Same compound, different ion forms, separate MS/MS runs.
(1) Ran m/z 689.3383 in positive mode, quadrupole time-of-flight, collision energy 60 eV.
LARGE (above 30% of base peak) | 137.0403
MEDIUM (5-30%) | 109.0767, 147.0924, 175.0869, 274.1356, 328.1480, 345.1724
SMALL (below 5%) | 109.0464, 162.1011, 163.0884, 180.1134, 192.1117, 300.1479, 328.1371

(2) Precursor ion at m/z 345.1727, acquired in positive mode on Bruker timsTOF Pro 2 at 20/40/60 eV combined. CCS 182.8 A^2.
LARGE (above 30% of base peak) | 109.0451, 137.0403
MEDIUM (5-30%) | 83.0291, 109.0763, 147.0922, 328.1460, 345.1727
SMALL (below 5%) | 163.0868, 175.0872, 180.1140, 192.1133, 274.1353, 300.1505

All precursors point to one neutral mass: 344.1655 from 689.3383 as [2M+H]+, 344.1654 from 345.1727 as [M+H]+.
{"formula": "C18H21FN4O2", "fragments": "from the [M+H]+ precursor, 328.1460 C18H19FN3O2+; 147.0922 C9H11N2+; 137.0403 C8H6FO+; 109.0763 C6H9N2+; 109.0451 C7H6F+", "smiles": "Cc1cccc(C(=O)N2CC(C(N)=O)C(c3cnn(C)c3C)C2)c1F"}
